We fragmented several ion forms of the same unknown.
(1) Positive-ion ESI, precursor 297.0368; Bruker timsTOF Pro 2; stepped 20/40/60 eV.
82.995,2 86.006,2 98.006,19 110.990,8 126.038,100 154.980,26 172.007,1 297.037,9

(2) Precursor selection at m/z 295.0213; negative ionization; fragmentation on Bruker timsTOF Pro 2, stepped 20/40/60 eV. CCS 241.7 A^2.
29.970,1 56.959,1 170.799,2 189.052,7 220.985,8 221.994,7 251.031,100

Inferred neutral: 296.0295 from 297.0368 as [M+H]+; 296.0286 from 295.0213 as [M-H]-
Elemental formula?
C12H12N2O3S2
Which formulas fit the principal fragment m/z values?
from the [M-H]- precursor, 251.031 C11H11N2OS2-; 221.994 C9H6N2OS2-; 220.985 C9H5N2OS2-
Which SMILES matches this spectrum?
CCC(NC(=O)c1ccc(C(=O)O)s1)c1nccs1
